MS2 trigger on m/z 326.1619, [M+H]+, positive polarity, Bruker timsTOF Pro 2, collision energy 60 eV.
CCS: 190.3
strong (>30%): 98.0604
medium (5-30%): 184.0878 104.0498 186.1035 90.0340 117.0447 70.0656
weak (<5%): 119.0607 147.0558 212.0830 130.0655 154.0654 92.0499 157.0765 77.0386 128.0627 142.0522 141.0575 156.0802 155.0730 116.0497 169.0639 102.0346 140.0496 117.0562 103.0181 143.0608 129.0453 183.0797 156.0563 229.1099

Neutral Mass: 325.1539
Precursor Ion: C17H20N5O2+
Fragments: 186.1035 C11H12N3+, 184.0878 C11H10N3+, 104.0498 C7H6N+, 98.0604 C5H8NO+, 90.0340 C6H4N+
Diagnostic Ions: 77.0386 = phenyl, 70.0656 = pyrrolinium (proline/pyrrolidine immonium)
Formula: C17H19N5O2
Rdbe: 11
Groups: amide, lactam, benzene ring
Smiles: CN1CC(NC(=O)c2ccc(-c3nc(C4CC4)n[nH]3)cc2)CC1=O
Name: 4-(3-cyclopropyl-1H-1,2,4-triazol-5-yl)-N-(1-methyl-5-oxopyrrolidin-3-yl)benzamide
